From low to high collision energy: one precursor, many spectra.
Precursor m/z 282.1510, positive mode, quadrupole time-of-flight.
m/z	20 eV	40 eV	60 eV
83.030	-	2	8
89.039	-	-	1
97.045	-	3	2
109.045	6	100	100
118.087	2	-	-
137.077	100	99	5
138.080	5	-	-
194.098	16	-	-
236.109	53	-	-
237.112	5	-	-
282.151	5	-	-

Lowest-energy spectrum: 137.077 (C9H10F+) on top. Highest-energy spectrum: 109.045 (C7H6F+) on top.
Which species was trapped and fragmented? [M+H]+
Which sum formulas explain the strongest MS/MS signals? 236.109 C13H15FNO2+; 194.098 C11H13FNO+; 137.077 C9H10F+; 109.045 C7H6F+
Formula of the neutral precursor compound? C15H20FNO3
Molecular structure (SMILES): CCOC(=O)CCNC(=O)C(C)(C)c1cccc(F)c1
